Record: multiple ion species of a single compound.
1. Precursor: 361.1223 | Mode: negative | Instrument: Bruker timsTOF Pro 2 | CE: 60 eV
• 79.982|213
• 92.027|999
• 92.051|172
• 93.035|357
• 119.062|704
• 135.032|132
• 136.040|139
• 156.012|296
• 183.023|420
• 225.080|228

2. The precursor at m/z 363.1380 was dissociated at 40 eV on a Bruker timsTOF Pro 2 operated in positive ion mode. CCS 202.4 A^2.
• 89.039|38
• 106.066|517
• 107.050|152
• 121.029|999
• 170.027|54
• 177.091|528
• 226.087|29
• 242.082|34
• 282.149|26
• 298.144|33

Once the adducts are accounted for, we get 362.1296 from 361.1223 as [M-H]-; 362.1307 from 363.1380 as [M+H]+.
1. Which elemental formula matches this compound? C18H22N2O4S
2. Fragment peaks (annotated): from the [M-H]- precursor, 225.080 C14H11NO2-, 183.023 C7H7N2O2S-, 156.012 C6H6NO2S-, 93.035 C6H5O-, 92.027 C6H4O-
3. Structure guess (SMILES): CC(C)COc1ccc(C(=O)NCc2ccc(S(N)(=O)=O)cc2)cc1
4. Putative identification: 4-(2-methylpropoxy)-N-[(4-sulfamoylphenyl)methyl]benzamide
